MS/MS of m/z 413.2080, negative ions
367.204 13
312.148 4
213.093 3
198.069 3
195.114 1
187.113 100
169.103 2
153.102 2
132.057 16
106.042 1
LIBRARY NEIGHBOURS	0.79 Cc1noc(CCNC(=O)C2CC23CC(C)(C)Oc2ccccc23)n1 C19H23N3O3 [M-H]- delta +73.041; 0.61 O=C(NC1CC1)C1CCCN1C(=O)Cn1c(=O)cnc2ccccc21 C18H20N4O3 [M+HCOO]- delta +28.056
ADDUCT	[M+HCOO]-
FORMULA	C22H28N2O3
PRECURSOR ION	C23H29N2O5-
FRAGMENTS	367.204 C22H27N2O3-, 312.148 C18H20N2O3-, 198.069 C13H10O2-, 187.113 C13H15O-, 132.057 C9H8O-
SMILES	Cc1noc(C)c1C(C)CNC(=O)C1CC12CC(C)(C)Oc1ccccc12
INSTRUMENT	Bruker timsTOF Pro 2
COLLISION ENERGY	40 eV
CCS	202.3
